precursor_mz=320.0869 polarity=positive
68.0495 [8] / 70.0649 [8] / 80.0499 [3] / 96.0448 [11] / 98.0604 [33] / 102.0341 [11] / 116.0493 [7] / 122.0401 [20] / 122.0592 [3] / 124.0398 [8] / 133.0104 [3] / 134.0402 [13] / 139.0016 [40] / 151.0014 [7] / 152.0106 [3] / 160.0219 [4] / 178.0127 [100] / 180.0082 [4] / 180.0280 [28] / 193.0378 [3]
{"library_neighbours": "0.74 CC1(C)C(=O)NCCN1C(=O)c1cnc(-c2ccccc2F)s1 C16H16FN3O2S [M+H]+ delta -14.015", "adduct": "[M+H]+", "formula": "C15H14FN3O2S", "precursor_ion": "C15H15FN3O2S+", "smiles": "NC(=O)C1CCN(C(=O)c2cnc(-c3ccccc3F)s2)C1", "instrument": "Bruker timsTOF Pro 2", "collision_energy": "60 eV", "ccs": "171.1"}
